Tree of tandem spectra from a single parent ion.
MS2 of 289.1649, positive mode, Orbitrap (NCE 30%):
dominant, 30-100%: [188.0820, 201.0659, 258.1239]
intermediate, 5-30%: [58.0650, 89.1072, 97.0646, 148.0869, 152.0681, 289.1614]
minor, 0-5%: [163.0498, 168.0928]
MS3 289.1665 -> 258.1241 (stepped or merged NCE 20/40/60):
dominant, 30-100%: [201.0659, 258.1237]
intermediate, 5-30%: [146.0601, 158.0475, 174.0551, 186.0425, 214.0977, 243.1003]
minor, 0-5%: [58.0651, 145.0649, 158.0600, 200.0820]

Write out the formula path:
C15H21N4O2+ -(CH5N)-> C14H16N3O2+
Q: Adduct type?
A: [M+H]+
Q: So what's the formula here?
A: C15H20N4O2
Q: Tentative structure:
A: CNCCN(C)C(=O)c1cn[nH]c1-c1ccc(OC)cc1
